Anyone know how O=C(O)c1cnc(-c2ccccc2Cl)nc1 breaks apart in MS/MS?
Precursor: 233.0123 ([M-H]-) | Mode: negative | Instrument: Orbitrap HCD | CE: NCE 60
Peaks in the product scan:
52.019:10 67.030:6 135.996:51 189.022:100[C10H6ClN2-]
